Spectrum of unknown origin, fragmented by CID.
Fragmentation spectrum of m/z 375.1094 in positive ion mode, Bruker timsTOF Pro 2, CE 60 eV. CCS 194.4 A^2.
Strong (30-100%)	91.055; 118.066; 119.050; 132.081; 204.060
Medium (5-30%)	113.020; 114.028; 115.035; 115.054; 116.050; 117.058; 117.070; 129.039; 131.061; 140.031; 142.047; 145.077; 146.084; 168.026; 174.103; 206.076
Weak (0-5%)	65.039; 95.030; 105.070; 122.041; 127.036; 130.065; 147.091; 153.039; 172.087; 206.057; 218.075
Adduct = [M+H]+
Formula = C18H16F2N4OS
Smiles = Cc1cccc(-c2nnc(SCC(=O)Nc3ccc(F)c(F)c3)n2C)c1
